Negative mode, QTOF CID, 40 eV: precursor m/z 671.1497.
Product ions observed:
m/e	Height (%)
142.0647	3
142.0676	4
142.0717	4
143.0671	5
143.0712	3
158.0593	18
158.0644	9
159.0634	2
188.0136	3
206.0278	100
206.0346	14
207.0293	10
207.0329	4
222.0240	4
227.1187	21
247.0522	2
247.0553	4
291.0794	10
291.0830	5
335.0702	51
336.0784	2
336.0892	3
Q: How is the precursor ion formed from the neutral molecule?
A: [2M-H]-
Q: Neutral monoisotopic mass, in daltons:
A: 336.0780
Q: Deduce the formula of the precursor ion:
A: C30H31N4O10S2-
Q: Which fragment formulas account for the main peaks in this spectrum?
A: 206.0278 C10H8NO2S-, 142.0676 C10H8N-
Q: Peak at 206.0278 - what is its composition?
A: C10H8NO2S-
Q: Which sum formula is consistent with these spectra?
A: C15H16N2O5S
Q: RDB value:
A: 9
Q: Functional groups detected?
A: carboxylic acid, sulfonamide, benzene ring, pyridine, morpholine
Q: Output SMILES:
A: Cc1ccc2ncccc2c1S(=O)(=O)N1CCOCC1C(=O)O
